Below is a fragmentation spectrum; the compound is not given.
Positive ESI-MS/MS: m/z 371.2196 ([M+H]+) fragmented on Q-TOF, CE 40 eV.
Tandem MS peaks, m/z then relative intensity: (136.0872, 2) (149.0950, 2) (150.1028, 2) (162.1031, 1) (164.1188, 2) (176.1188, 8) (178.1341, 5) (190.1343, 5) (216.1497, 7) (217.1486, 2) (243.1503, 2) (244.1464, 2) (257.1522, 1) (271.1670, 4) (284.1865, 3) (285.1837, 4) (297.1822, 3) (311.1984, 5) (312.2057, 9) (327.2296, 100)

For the [M+H]+ case the neutral comes to 371.2196 - 1.0073 = 370.2123 Da.
Tolerance 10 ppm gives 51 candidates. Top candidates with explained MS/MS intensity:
C19H26N6O2 +1.6 ppm, 100%
C17H31N4O3P -2.8 ppm, 100%
C18H30N2O6 +5.2 ppm, 97%
C23H30O4 -5.6 ppm, 96%
Parsimony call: C19H26N6O2 (+1.6 ppm, RDBE 10) beats C17H31N4O3P, which covers the fragments equally but needs more heteroatom kinds.
Top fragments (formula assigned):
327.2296 C18H27N6+, loss of carbon dioxide (CO2)
311.1984 C17H23N6+, loss of C2H4O2
271.1670 C14H19N6+, loss of C5H8O2
216.1497 C13H18N3+, loss of C6H9N3O2
190.1343 C11H16N3+, loss of C8H11N3O2
178.1341 C10H16N3+, loss of C9H11N3O2
176.1188 C10H14N3+, loss of C9H13N3O2
Substructures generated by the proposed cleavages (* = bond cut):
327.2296 *c1nc(N2CCC(c3nncn3C3CC3)CC2)cc(C(C)(C)C)n1
271.1670 *c1cc(N2CCC(c3nncn3C3CC3)CC2)nc(*)n1
216.1497 *c1nc(N2CCC(*)CC2)cc(C(C)(C)C)n1
178.1341 *CCC(CC*)c1nncn1C1CC1
Everything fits 4-tert-butyl-6-[4-(4-cyclopropyl-4H-1,2,4-triazol-3-yl)piperidin-1-yl]pyrimidine-2-carboxylic acid, C19H26N6O2, SMILES CC(C)(C)c1cc(N2CCC(c3nncn3C3CC3)CC2)nc(C(=O)O)n1.
